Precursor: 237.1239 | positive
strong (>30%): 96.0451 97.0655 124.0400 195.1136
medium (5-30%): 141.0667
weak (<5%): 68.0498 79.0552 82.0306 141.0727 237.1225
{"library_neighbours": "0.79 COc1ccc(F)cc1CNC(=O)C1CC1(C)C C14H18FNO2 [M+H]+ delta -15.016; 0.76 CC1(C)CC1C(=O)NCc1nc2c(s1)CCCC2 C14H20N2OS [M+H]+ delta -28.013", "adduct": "[M+H-CH3OH]+", "formula": "C13H20N2O4", "fragments": "195.1136 C10H15N2O2+, 141.0667 C6H9N2O2+, 124.0400 C6H6NO2+, 97.0655 C6H9O+, 96.0451 C5H6NO+", "name": "methyl 3-[(2,4-dimethyl-1,3-oxazol-5-yl)formamido]-3-methylpentanoate", "smiles": "CCC(C)(CC(=O)OC)NC(=O)c1oc(C)nc1C", "instrument": "Bruker timsTOF Pro 2", "collision_energy": "stepped 20/40/60 eV"}
